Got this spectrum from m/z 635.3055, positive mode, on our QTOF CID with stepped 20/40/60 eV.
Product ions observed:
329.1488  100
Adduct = [2M+Na]+
Formula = C16H22N2O4
Rdbe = 7
